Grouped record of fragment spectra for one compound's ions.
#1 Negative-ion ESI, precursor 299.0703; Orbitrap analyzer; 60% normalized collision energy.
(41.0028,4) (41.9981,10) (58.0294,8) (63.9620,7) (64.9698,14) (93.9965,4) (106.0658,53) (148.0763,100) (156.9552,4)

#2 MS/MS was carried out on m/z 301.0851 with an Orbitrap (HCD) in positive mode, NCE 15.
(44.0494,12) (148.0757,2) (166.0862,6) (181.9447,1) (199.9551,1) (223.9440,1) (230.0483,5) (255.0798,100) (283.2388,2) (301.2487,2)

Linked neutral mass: 300.0776 from 299.0703 as [M-H]-, 300.0778 from 301.0851 as [M+H]+
1. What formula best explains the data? C12H16N2O5S
2. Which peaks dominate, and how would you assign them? from the [M-H]- precursor, 148.0763 C9H10NO-; 106.0658 C7H8N-; 64.9698 HO2S-; 58.0294 C2H4NO-; 41.9981 CNO-
3. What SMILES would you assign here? CC(=O)Nc1ccc(C)c(S(=O)(=O)N(C)CC(=O)O)c1
